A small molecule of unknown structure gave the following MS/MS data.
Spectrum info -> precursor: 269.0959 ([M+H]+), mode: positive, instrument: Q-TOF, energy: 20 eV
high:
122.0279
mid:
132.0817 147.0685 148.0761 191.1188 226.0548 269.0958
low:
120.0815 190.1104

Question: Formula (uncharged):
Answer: C12H16N2O3S
Question: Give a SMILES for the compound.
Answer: c1cccc2c1N(C(=O)CN(C)S(C)(=O)=O)CC2
